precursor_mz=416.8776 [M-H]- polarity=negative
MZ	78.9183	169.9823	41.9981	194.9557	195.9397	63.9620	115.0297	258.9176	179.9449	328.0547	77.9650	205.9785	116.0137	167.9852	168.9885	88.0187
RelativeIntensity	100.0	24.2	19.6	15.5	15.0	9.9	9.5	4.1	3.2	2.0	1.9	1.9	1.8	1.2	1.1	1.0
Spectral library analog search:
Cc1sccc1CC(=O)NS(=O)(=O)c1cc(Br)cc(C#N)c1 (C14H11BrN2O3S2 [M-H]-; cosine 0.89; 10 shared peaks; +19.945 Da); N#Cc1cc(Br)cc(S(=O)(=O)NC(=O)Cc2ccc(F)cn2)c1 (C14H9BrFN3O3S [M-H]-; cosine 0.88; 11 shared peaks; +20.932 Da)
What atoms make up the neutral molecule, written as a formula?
C13H8BrClN2O3S2
How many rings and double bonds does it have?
10
Top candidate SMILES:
N#Cc1cc(Br)cc(S(=O)(=O)NC(=O)Cc2ccc(Cl)s2)c1
Which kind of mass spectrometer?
Orbitrap ID-X
Which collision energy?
NCE 60%
